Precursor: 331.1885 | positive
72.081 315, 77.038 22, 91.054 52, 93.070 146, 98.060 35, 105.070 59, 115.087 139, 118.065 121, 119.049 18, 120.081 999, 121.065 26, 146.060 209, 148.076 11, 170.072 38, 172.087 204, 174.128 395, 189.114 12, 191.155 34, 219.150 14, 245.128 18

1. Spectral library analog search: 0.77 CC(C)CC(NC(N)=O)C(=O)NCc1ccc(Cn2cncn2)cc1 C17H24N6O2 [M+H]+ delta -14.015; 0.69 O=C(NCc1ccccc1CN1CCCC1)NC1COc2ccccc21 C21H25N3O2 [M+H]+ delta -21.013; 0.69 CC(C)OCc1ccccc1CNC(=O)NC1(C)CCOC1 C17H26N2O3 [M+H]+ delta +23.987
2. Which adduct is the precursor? [M+H]+
3. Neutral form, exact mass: 330.1804
4. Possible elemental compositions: C21H27FS (-1.6 ppm), C16H22N6O2 (+2.4 ppm), C11H23ClN10 (+5.0 ppm), C13H26N6O2S (-7.8 ppm); 38 CHNOPSFCl formulas within 10 ppm
5. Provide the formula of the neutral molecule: C16H22N6O2
6. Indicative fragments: 91.054 = benzyl/tropylium; 72.081 = valine immonium
7. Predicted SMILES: n1cnn(Cc2ccccc2CNC(=O)C(NC(N)=O)C(C)C)c1
8. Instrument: Bruker timsTOF Pro 2
9. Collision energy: 40 eV
10. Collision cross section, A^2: 174.0
